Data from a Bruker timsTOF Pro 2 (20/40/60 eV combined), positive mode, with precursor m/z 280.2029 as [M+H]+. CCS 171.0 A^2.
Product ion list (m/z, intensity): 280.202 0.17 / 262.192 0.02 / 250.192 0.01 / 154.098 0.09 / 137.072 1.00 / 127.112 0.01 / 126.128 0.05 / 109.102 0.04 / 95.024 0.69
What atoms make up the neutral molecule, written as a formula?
C15H25N3O2
Which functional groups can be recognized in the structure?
amide, pyrazole
State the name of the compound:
N-{[(2R,3R)-2-(propan-2-yl)oxolan-3-yl]methyl}-1-propyl-1H-pyrazole-4-carboxamide
What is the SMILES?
CCCn1cc(C(=O)NCC2CCOC2C(C)C)cn1
